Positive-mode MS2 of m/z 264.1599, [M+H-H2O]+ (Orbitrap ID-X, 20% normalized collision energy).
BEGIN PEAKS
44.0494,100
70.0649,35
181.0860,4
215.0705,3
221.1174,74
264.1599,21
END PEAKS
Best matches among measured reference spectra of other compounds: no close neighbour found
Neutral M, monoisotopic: 281.1627
Assigned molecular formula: C15H23NO4
Exercise: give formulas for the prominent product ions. 221.1174 C13H17O3+; 70.0649 C4H8N+; 44.0494 C2H6N+
Compound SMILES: COc1cc(OC)c(C2CCN(C)CC2O)c(OC)c1
